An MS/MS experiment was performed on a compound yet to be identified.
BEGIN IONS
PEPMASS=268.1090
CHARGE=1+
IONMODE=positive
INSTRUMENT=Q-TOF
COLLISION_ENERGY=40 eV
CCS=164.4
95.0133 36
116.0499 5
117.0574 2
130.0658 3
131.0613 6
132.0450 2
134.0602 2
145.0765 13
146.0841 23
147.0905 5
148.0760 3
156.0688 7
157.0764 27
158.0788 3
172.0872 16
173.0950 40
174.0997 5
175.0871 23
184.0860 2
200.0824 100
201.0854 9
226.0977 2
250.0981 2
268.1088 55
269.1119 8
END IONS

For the [M+H]+ case the neutral comes to 268.1090 - 1.0073 = 267.1017 Da.
Accurate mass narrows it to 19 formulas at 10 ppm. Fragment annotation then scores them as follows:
C12H14FN3O3 -0.7 ppm, 59%
C7H15ClFN7O +2.5 ppm, 87%
C15H13N3O2 +3.5 ppm, 89%
C10H14ClN7 +6.7 ppm, 76%
C8H10FN9O +9.3 ppm, 78%
Selected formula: C15H13N3O2 (error +3.5 ppm, RDBE 11).
Subformula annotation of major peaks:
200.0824 C11H10N3O+, loss of C4H4O
172.0872 C10H10N3+, loss of C5H4O2
157.0764 C10H9N2+, loss of C5H5NO2
156.0688 C10H8N2+, loss of C5H6NO2
145.0765 C9H9N2+, loss of C6H5NO2
95.0133 C5H3O2+, loss of C10H11N3
Each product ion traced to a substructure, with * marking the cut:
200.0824 *C(=O)Nc1cccc(-c2nccn2C)c1
172.0872 *Nc1cccc(-c2nccn2C)c1
157.0764 *c1cccc(-c2nccn2C)c1
156.0688 *c1cccc(-c2nccn2C)c1
Answer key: N-[3-(1-methyl-1H-imidazol-2-yl)phenyl]furan-2-carboxamide (C15H13N3O2); SMILES Cn1ccnc1-c1cccc(NC(=O)c2ccco2)c1
